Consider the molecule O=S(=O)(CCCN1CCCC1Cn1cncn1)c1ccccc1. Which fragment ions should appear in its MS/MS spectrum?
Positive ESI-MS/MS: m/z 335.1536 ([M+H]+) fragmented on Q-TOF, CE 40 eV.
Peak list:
77.039 : 22.2 = C6H5+ / 83.073 : 2.1 = C5H9N+ / 96.081 : 3.4 = C6H10N+ / 97.089 : 4.9 = C6H11N+ / 110.097 : 2.7 = C7H12N+ / 124.113 : 24.4 = C8H14N+ / 125.006 : 15.1 = C6H5OS+ / 141.001 : 63.5 = C6H5O2S+ / 183.048 : 100.0 = C9H11O2S+ / 212.075 : 8.5 = C10H14NO2S+ / 266.122 : 31.8 = C14H20NO2S+
Collision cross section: 171.9
